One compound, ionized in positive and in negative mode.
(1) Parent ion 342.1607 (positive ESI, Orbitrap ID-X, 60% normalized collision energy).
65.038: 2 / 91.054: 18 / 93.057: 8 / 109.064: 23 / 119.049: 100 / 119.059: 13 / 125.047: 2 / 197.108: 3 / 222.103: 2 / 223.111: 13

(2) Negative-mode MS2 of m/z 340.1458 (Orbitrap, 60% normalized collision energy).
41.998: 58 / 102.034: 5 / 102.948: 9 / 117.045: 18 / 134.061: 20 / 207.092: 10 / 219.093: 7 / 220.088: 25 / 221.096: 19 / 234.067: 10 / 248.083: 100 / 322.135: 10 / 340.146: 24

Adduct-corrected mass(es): 341.1534 from 342.1607 as [M+H]+; 341.1531 from 340.1458 as [M-H]-.
Formula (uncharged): C22H19N3O
Which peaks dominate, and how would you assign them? from the [M+H]+ precursor, 119.049 C8H7O+, 93.057 C6H7N+, 91.054 C7H7+
Assigned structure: Cc1cccc(C(=O)Nc2c(-c3ccccc3)nc3cc(C)ccn23)c1
What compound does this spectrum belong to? 3-methyl-N-{7-methyl-2-phenylimidazo[1,2-a]pyridin-3-yl}benzamide
